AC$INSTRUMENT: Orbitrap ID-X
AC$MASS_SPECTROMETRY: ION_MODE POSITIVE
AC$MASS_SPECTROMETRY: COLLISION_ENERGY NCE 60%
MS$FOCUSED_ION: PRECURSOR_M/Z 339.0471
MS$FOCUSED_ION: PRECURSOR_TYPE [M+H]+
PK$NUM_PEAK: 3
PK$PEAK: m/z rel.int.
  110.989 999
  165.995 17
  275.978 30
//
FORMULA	C14H14N2O4S2
SMILES	CCOC(=O)c1c(NC(=O)c2cccs2)sc(C(N)=O)c1C
